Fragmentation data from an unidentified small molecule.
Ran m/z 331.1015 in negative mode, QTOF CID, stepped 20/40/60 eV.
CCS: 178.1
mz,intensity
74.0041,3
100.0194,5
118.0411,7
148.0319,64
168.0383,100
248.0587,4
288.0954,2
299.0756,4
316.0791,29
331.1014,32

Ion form [M-H]-; neutral M computed as 331.1015 + 1.0073 = 332.1088.
For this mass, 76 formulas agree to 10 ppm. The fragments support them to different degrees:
C11H20N6O2S2 -0.4 ppm, 98%
C16H14F2N4O2 +0.9 ppm, 100%
C13H15F3N4O3 -2.6 ppm, 98%
C19H13FN4O +4.3 ppm, 98%
C12H21N4O3PS +4.8 ppm, 100%
Fragment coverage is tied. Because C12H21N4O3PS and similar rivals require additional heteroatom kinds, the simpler C16H14F2N4O2 is chosen (+0.9 ppm; RDBE 11).
Peak-by-peak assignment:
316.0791 C15H10F2N4O2-, loss of a methyl radical (CH3)
299.0756 C15H9F2N4O-, loss of methanol (CH4O)
168.0383 C7H4F2N3-, loss of C9H9NO2
148.0319 C7H3FN3-, loss of C9H10FNO2
118.0411 C6H4N3-, loss of C10H9F2NO2
100.0194 C7H2N-, loss of C9H11F2N3O2
Fragment-to-structure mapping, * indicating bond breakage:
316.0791 *Oc1ccccc1CNC(=O)c1ccc2nnc(C(F)F)n2c1
299.0756 *c1ccccc1CNC(=O)c1ccc2nnc(C(F)F)n2c1
168.0383 *c1ccc2nnc(C(F)F)n2c1
118.0411 *c1ccc2nnc(*)n2c1
The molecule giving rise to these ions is COc1ccccc1CNC(=O)c1ccc2nnc(C(F)F)n2c1 (C16H14F2N4O2).
